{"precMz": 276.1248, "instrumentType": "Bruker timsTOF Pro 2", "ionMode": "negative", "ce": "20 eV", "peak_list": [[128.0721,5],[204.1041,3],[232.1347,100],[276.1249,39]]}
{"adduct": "[M-H]-", "candidate_formulas": "C8H19N7O2S (-0.1 ppm), C15H19NO4 (+2.4 ppm), C9H20N5O3P (+6.1 ppm), C12H23NO4S (-9.8 ppm); 16 CHNOPSFCl formulas within 10 ppm", "formula": "C15H19NO4", "fragments": "232.1347 C14H18NO2-; 128.0721 C6H10NO2-", "name": "5-(1-methoxycyclobutaneamido)-2,4-dimethylbenzoic acid", "smiles": "COC1(C(=O)Nc2cc(C(=O)O)c(C)cc2C)CCC1"}
